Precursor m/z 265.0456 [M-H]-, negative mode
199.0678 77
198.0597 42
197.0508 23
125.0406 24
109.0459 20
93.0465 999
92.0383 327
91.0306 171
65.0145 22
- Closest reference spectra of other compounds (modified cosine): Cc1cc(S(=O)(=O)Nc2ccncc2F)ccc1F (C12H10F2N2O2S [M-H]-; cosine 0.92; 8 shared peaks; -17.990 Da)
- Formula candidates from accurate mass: C12H8F6 (-0.5 ppm), C12H11FN2O2S (+1.3 ppm), C11H10N2O6 (-3.8 ppm), C12H14N2OS2 (-7.1 ppm); 36 CHNOPSFCl formulas within 10 ppm
- What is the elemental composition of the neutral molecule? C12H11FN2O2S
- Composition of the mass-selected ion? C12H10FN2O2S-
- Fragment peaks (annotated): 92.0383 C5H4N2-, 91.0306 C5H3N2-
- Write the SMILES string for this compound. Cc1cc(S(=O)(=O)Nc2ccncc2)ccc1F
- MS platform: Bruker timsTOF Pro 2
- CE: 60 eV
- CCS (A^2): 156.2
